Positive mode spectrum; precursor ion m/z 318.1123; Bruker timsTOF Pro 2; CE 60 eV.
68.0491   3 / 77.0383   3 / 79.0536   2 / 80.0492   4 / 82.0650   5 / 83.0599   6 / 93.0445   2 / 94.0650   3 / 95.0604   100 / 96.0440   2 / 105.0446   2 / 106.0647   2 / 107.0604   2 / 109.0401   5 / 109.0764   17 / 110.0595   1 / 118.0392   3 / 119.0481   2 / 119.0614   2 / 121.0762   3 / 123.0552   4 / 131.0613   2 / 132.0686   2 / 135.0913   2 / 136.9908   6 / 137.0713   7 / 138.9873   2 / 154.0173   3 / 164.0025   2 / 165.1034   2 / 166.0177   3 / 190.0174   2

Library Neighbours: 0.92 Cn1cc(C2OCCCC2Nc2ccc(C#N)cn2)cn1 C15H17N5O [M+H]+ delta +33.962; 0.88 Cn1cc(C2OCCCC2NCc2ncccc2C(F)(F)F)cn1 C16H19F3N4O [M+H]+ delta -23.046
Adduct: [M+H]+
Candidate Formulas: C15H16ClN5O (+2.2 ppm), C13H20NO6P (+6.9 ppm), C18H12FN5 (-8.4 ppm), C8H21ClN5O4P (+9.6 ppm); 55 CHNOPSFCl formulas within 10 ppm
Formula: C15H16ClN5O
Smiles: Cn1cc(C2OCCCC2Nc2ncc(C#N)cc2Cl)cn1
